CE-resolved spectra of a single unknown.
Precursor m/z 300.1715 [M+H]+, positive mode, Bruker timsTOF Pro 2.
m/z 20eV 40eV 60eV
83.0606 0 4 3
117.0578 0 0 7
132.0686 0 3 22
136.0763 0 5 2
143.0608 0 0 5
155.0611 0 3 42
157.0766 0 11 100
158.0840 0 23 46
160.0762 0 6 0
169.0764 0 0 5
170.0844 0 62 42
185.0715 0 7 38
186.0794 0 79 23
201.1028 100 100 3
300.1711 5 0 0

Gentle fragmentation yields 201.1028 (C12H13N2O+) as the main ion, while stronger fragmentation makes 157.0766 (C10H9N2+) the main ion.
Can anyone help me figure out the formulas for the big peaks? 201.1028 C12H13N2O+; 186.0794 C11H10N2O+; 185.0715 C11H9N2O+; 170.0844 C11H10N2+; 158.0840 C10H10N2+; 157.0766 C10H9N2+; 155.0611 C10H7N2+
Formula: C17H21N3O2
Identify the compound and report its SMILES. C=CCCC(=O)NC(c1ccc(OC)cc1)c1nccn1C
